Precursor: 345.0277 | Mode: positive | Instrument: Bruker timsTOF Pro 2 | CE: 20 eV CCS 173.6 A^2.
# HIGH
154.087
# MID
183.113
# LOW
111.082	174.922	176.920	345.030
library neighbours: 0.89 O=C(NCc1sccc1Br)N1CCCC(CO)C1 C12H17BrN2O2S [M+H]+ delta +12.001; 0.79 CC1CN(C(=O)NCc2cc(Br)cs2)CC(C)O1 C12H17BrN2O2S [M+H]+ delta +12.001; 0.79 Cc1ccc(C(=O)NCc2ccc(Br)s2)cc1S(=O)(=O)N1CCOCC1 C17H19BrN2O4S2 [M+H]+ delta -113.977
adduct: [M+H]+
formula: C13H17BrN2O2S
smiles: O=C(NCc1ccc(Br)s1)N1CCC2(CCOC2)C1
